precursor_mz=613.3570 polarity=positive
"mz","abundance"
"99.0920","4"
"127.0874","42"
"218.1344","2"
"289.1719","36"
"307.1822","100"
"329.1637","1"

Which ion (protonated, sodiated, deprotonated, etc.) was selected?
[2M+H]+
Chemical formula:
C17H23FN2O2
For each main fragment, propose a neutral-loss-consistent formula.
307.1822 C17H24FN2O2+, 127.0874 C6H11N2O+, 99.0920 C5H11N2+
Unsaturation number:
7
Canonical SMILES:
CN1CCC(N2CCC(O)(Cc3cccc(F)c3)CC2)C1=O
Give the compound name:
3-{4-[(3-fluorophenyl)methyl]-4-hydroxypiperidin-1-yl}-1-methylpyrrolidin-2-one
Which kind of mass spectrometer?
Bruker timsTOF Pro 2
Energy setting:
stepped 20/40/60 eV
Collision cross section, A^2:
234.6
